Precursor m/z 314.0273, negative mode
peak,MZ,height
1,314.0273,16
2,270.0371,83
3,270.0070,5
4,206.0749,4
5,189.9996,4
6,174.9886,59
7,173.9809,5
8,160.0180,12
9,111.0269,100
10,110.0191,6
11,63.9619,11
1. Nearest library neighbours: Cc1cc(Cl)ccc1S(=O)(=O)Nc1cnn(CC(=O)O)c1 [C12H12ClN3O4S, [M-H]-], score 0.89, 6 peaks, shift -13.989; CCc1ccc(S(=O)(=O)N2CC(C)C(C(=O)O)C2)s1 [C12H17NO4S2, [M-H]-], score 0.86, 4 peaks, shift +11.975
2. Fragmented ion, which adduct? [M-H]-
3. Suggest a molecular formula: C11H13N3O4S2
4. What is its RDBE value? 7
5. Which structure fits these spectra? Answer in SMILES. Cc1cc(S(=O)(=O)Nc2cnn(CC(=O)O)c2)c(C)s1
6. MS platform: Orbitrap ID-X
7. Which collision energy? NCE 20/30/60 merged
